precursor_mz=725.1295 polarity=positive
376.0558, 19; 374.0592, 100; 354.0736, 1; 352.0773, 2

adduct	[2M+Na]+
formula	C17H18ClNO3S
instrument	Bruker timsTOF Pro 2
collision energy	20 eV
ccs	256.3
